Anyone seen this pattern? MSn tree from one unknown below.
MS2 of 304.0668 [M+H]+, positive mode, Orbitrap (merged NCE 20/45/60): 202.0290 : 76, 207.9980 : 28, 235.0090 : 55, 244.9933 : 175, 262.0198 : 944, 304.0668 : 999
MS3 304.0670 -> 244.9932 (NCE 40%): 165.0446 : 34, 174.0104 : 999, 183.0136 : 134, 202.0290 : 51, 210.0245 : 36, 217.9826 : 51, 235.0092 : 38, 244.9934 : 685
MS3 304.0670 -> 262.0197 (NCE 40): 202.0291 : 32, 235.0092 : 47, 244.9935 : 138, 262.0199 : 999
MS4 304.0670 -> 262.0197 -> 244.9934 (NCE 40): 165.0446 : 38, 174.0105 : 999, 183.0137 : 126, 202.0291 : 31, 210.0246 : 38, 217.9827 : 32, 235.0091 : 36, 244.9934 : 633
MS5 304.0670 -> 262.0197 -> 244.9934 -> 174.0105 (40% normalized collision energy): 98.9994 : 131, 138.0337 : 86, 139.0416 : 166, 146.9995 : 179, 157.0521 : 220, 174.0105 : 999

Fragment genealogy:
C15H15ClN3S+ -(C3H9N)-> C12H6ClN2S+
C15H15ClN3S+ -(C3H6)-> C12H9ClN3S+ -(H3N)-> C12H6ClN2S+
Which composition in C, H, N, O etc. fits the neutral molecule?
C15H14ClN3S
Structure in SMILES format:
CC(C)Nc1ncnc2cc(-c3ccc(Cl)cc3)sc12
